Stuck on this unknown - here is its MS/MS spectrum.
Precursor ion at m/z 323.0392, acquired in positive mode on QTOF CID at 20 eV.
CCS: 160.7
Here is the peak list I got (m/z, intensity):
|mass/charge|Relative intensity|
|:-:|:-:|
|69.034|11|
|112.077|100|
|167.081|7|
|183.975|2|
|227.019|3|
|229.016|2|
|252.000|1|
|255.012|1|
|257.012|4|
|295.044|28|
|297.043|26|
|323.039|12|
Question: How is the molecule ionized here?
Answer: [M+H]+
Question: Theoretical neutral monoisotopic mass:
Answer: 322.0317
Question: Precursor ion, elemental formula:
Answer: C14H16BrN2O2+
Question: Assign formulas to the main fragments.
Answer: 295.044 C13H16BrN2O+, 167.081 C8H11N2O2+, 112.077 C6H10NO+, 69.034 C4H5O+
Question: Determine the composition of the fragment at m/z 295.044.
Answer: C13H16BrN2O+
Question: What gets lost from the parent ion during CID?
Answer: CO (carbon monoxide) to 295.044
Question: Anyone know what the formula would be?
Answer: C14H15BrN2O2
Question: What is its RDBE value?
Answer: 8
Question: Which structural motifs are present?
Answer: amide, lactam, benzene ring, piperazine, aryl bromide
Question: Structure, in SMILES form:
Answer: C1CNC(=O)C(c2ccccc2Br)N1C(=O)C1CC1
Question: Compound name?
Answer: 3-(2-bromophenyl)-4-cyclopropanecarbonylpiperazin-2-one
